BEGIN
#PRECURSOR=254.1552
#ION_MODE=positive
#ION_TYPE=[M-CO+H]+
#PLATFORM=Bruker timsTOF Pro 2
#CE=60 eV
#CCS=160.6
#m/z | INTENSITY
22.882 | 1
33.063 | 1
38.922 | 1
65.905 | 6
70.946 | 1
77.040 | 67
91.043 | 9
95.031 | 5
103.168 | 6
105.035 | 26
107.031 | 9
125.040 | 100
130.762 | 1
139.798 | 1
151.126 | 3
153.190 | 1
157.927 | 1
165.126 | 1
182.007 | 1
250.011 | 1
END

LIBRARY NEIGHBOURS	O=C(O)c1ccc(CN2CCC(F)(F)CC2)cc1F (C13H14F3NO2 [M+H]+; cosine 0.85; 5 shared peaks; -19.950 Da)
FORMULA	C15H20FNO3
FRAGMENTS	125.040 C7H6FO+, 107.031 C7H4F+, 95.031 C6H4F+
SMILES	c1cc(C(=O)O)c(F)cc1CN1CCCC(COC)C1
